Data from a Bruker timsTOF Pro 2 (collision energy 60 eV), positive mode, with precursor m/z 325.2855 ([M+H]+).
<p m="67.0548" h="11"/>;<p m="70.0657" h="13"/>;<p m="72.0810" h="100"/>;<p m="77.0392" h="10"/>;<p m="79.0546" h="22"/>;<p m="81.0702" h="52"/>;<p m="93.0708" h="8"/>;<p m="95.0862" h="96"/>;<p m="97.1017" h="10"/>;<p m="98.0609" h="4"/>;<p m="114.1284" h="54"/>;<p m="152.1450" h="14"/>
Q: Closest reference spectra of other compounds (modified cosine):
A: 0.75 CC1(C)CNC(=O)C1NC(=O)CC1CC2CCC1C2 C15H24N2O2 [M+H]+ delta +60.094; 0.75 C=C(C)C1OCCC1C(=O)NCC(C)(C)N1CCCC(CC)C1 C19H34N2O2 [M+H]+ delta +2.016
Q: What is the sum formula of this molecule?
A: C19H36N2O2
Q: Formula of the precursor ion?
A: C19H37N2O2+
Q: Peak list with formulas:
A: 152.1450 C10H18N+, 114.1284 C7H16N+, 95.0862 C7H11+, 81.0702 C6H9+, 79.0546 C6H7+, 72.0810 C4H10N+, 70.0657 C4H8N+, 67.0548 C5H7+
Q: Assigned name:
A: N-[2-(3,5-dimethylpiperidin-1-yl)-2-methylpropyl]-2-(1-hydroxycyclohexyl)acetamide
Q: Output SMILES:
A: C1C(C)CC(C)CN1C(C)(C)CNC(=O)CC1(O)CCCCC1
